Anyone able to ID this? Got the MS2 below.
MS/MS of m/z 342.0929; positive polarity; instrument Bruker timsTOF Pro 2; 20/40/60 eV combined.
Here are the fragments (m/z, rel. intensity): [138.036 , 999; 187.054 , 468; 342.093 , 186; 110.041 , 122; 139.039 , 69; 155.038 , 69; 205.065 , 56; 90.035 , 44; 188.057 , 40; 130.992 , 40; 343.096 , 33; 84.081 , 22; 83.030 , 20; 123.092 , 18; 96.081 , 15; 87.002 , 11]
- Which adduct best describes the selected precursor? [M+H]+
- Neutral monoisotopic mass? 341.0846
- Which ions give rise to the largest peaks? 187.054 C7H11N2O2S+, 138.036 C7H5FNO+, 130.992 C3H3N2O2S+, 110.041 C6H5FN+
- Neutral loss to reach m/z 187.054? C7H6FNO2
- Neutral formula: C14H16FN3O4S
- Can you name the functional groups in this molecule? carboxylic acid; aniline nitrogen; sulfonamide; benzene ring; imidazole; aryl fluoride
- Any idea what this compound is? 3-fluoro-4-[1-(2-methylpropyl)-1H-imidazole-4-sulfonamido]benzoic acid
- Structure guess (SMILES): CC(C)Cn1cnc(S(=O)(=O)Nc2ccc(C(=O)O)cc2F)c1
